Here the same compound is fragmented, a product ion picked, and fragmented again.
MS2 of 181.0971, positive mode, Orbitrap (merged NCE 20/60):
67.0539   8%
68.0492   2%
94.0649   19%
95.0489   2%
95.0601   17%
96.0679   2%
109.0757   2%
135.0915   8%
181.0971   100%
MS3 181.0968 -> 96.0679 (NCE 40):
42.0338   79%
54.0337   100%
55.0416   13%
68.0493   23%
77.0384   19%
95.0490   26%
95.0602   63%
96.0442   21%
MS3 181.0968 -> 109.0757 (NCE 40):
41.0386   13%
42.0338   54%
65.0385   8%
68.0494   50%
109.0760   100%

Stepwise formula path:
C9H13N2O2+ -(C4H5O2)-> C5H8N2+
C9H13N2O2+ -(C3H4O2)-> C6H9N2+
Name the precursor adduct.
[M+H]+
Anyone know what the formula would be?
C9H12N2O2
Any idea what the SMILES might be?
C1(C(=O)O)CCn2c(cnc2C)C1
